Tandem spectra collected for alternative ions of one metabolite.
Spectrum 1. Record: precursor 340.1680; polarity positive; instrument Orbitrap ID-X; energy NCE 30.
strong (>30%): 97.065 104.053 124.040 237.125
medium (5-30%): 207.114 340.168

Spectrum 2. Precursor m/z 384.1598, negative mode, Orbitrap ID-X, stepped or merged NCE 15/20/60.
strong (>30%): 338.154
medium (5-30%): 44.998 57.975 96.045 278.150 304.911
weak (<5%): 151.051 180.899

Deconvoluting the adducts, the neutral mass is 339.1607 from 340.1680 as [M+H]+, 339.1616 from 384.1598 as [M+HCOO]-.
1. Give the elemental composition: C16H25N3O3S
2. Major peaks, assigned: from the [M+H]+ precursor, 237.125 C12H17N2O3+; 207.114 C11H15N2O2+; 124.040 C6H6NO2+; 104.053 C4H10NS+; 97.065 C6H9O+
3. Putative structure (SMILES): Cc1noc(C)c1C(=O)NCC1(N2CCSCC2)CCOCC1
